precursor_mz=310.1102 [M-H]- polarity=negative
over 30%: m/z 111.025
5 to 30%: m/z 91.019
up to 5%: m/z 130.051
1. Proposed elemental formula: C15H18FNO5
2. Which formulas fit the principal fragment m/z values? 111.025 C6H4FO-, 91.019 C6H3O-
3. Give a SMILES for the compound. O=C(O)C1COCCN1C(=O)CCCOc1ccccc1F
4. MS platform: Bruker timsTOF Pro 2
5. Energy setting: 60 eV
6. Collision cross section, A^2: 172.3
